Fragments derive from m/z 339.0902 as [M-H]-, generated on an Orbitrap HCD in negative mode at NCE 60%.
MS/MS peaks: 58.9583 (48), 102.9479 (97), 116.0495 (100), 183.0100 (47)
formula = C19H17ClN2O2
groups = lactam, alcohol, benzene ring, indole, aryl chloride
smiles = CCCN1C(=O)C(O)(c2c[nH]c3ccccc23)c2cc(Cl)ccc21
